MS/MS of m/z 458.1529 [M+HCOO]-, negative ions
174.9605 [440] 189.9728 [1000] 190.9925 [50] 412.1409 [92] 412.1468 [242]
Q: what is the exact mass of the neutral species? 413.1540. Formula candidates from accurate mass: C19H26Cl2FN5 (-0.6 ppm), C19H28ClN3O3S (+1.7 ppm), C14H24N9O2PS (+8.6 ppm), C15H29ClF4NO3P (+9.0 ppm); 141 CHNOPSFCl formulas within 10 ppm. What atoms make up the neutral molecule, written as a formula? C19H28ClN3O3S. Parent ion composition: C20H29ClN3O5S-. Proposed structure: CCN1CCCC1CNC(=O)C1CCN(S(=O)(=O)c2ccc(Cl)cc2)CC1. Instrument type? Bruker timsTOF Pro 2. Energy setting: 40 eV. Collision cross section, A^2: 206.0.
